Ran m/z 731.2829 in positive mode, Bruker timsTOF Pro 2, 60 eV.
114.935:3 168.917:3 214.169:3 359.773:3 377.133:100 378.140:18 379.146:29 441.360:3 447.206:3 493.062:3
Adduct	[2M+Na]+
Formula	C22H18N4O
